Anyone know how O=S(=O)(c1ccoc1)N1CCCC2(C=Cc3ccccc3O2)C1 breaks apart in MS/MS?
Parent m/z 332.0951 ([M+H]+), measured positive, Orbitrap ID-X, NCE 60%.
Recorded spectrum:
strong (>30%): 172.075 131.049 107.049 145.064 157.064 130.979 83.073 170.962 144.056 158.072 129.070
